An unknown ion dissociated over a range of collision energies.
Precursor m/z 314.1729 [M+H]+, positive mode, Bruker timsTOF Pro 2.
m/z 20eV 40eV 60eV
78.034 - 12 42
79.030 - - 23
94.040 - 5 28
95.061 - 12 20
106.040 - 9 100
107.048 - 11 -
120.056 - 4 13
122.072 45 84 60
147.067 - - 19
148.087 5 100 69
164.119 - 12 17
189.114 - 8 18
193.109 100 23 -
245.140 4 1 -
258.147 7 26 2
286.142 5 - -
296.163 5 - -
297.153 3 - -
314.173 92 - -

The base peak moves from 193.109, C9H13N4O+, at the lowest energy to 106.040, C5H4N3+, at the highest.
fragments	258.147 C12H16N7+; 193.109 C9H13N4O+; 189.114 C10H13N4+; 148.087 C8H10N3+; 147.067 C7H7N4+; 122.072 C6H8N3+; 120.056 C6H6N3+; 106.040 C5H4N3+
formula	C15H19N7O
smiles	O=C(NC1(c2nnc[nH]2)CCC1)c1ccnc(N2CCCC2)n1
